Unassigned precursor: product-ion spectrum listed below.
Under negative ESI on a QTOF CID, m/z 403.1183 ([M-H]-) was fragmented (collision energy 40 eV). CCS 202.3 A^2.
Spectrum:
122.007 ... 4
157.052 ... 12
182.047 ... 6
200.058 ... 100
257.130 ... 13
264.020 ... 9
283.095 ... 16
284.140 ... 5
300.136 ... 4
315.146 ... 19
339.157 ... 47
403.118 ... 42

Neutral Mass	404.1267
Precursor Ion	C17H19N6O4S-
Fragments	339.157 C17H19N6O2-, 283.095 C13H11N6O2-, 264.020 C9H6N5O3S-, 257.130 C15H17N2O2-, 200.058 C9H6N5O-, 182.047 C9H4N5-, 157.052 C8H5N4-
Neutral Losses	O2S (sulfur dioxide) to 339.157
Formula	C17H20N6O4S
Rdbe	11
Groups	amide; lactam; aniline nitrogen; sulfonamide; benzene ring
Smiles	CC(C)(C)N1CC(NC(=O)c2ccc3c(c2)S(=O)(=O)Nc2ncnn2-3)CC1=O
